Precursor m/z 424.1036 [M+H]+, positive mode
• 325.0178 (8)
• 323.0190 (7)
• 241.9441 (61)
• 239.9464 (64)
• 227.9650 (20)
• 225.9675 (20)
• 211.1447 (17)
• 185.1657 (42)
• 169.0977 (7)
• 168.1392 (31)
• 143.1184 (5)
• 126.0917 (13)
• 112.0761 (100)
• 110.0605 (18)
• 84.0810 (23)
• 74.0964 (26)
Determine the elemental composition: C19H23BrFN3O2
Assigned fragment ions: 239.9464 C9H4BrFNO+; 211.1447 C11H19N2O2+; 185.1657 C10H21N2O+; 168.1392 C10H18NO+; 112.0761 C6H10NO+; 110.0605 C6H8NO+; 84.0810 C5H10N+; 74.0964 C4H12N+
What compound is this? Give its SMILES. CC(C)N(C)C(=O)C1CCN(C(=O)c2cc3c(F)cc(Br)cc3[nH]2)CC1
Name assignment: 1-(6-bromo-4-fluoro-1H-indole-2-carbonyl)-N-methyl-N-(propan-2-yl)piperidine-4-carboxamide
Instrument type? Bruker timsTOF Pro 2
Which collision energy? 40 eV
Collision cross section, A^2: 194.8
